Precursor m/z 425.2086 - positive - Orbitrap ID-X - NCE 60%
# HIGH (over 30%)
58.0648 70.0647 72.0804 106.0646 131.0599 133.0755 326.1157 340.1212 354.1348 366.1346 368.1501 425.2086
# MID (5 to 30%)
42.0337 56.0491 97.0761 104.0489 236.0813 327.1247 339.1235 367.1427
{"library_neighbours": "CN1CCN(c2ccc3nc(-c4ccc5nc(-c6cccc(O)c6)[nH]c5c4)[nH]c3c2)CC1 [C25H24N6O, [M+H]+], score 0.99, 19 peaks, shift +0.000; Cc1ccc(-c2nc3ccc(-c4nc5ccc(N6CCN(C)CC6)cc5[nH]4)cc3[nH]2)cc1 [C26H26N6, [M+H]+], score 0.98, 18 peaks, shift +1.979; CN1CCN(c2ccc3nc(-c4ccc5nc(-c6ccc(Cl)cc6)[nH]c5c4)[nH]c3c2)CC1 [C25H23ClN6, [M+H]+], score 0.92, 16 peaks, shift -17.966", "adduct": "[M+H]+", "candidate_formulas": "C13H31ClF2N6O5 (+0.2 ppm), C25H24N6O (+0.4 ppm), C15H33N6O4PS (-2.0 ppm); 63 CHNOPSFCl formulas within 5 ppm", "formula": "C25H24N6O", "class": "Organoheterocyclic compounds > Benzimidazoles > Phenylbenzimidazoles", "groups": "phenol, tertiary amine, aniline nitrogen, benzene ring, piperazine, imidazole", "smiles": "CN1CCN(c2ccc3nc(-c4ccc5nc(-c6ccc(O)cc6)[nH]c5c4)[nH]c3c2)CC1", "name": "Pibenzimol"}
